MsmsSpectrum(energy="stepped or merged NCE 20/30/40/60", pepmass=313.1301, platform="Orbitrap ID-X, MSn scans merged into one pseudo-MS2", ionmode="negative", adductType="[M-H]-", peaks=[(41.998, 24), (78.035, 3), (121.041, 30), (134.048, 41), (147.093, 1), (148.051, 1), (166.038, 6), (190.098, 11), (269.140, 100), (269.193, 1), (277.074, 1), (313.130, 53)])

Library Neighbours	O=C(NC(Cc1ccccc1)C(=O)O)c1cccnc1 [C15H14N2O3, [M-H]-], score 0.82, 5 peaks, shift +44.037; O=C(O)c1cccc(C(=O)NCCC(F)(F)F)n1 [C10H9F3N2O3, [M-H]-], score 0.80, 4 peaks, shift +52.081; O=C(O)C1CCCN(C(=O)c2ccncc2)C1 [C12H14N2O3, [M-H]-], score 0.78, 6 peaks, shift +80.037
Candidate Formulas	C14H20F2N4S (-0.9 ppm), C12H23FO8 (-1.0 ppm), C16H18N4O3 (-1.6 ppm), C11H27ClN4S2 (+2.6 ppm), C9H24ClN6O2P (-4.2 ppm); 22 CHNOPSFCl formulas within 5 ppm
Formula	C16H18N4O3
Precursor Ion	C16H17N4O3-
Groups	carboxylic acid, amide, pyridine, piperidine, pyrazole
Smiles	Cn1cc(C2CC(C(=O)O)CN(C(=O)c3ccncc3)C2)cn1
